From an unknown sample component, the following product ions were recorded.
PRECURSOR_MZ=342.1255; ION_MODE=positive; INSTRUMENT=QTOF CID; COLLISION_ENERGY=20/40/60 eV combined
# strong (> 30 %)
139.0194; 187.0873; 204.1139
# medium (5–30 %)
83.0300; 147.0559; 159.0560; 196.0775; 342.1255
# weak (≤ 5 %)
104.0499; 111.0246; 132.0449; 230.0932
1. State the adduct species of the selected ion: [M+H]+
2. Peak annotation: 196.0775 C10H11FNO2+; 139.0194 C7H4FO2+; 132.0449 C8H6NO+; 111.0246 C6H4FO+; 83.0300 C5H4F+
3. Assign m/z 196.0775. C10H11FNO2+
4. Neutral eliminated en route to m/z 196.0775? C8H6N2O
5. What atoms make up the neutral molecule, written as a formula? C18H16FN3O3
6. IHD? 12
7. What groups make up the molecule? amide, phenol, benzene ring, aryl fluoride
8. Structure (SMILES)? CC(Cn1ncc2ccccc2c1=O)NC(=O)c1ccc(F)cc1O
